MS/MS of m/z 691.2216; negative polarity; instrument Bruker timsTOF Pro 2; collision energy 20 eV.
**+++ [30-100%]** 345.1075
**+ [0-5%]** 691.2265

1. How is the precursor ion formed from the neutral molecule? [2M-H]-
2. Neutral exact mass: 346.1140
3. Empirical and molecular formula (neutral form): C15H17F3N2O4
